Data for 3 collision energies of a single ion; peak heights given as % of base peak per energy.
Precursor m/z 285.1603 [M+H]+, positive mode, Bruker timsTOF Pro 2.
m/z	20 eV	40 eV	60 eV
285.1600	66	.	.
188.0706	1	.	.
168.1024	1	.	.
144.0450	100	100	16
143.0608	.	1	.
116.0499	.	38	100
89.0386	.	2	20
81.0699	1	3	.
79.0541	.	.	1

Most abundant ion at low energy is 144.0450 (C9H6NO+); at high energy it is 116.0499 (C8H6N+).
Assign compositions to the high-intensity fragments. 144.0450 C9H6NO+, 116.0499 C8H6N+
What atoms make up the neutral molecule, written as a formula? C17H20N2O2
Suggested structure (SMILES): O=C(c1ccc2cc[nH]c2c1)N1CCOC2CCCCC21
